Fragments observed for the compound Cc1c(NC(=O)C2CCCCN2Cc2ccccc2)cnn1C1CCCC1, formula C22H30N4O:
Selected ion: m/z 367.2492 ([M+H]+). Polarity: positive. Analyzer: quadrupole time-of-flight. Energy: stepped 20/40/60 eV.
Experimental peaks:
strong (>30%): 91.0548 [C7H7+] 174.1286 [C12H16N+] 367.2502 [C22H31N4O+]
medium (5-30%): 84.0812 [C5H10N+]
weak (<5%): 256.1813
Ion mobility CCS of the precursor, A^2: 196.1
